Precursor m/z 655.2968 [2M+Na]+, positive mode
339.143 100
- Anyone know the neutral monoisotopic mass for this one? 316.1535
- What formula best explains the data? C16H20N4O3
- Looking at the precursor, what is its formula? C32H40N8NaO6+
- Which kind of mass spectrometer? Bruker timsTOF Pro 2
- Which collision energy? 20/40/60 eV combined
- Collision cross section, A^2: 232.2
